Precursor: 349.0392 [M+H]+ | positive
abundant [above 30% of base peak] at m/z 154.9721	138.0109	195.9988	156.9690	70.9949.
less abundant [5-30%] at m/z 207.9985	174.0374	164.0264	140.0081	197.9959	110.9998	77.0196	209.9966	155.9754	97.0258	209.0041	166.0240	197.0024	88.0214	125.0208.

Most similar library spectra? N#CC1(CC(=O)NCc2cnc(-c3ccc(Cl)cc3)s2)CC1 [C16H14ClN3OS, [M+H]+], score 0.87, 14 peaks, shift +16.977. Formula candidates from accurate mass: C17H14ClO4P (+0.3 ppm), C9H16Cl2FN4O3P (-0.5 ppm), C14H12ClF3N2OS (+2.4 ppm), C14H10Cl2N6O (+7.5 ppm); 137 CHNOPSFCl formulas within 10 ppm. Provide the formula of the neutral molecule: C14H12ClF3N2OS. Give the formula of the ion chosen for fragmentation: C14H13ClF3N2OS+. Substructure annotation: amide; benzene ring; thiazole; trifluoromethyl; aryl chloride. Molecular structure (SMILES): s1c(CNC(=O)CCC(F)(F)F)cnc1-c1ccc(Cl)cc1. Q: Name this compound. N-{[2-(4-chlorophenyl)-1,3-thiazol-5-yl]methyl}-4,4,4-trifluorobutanamide. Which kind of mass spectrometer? Bruker timsTOF Pro 2. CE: 60 eV. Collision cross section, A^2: 175.6.
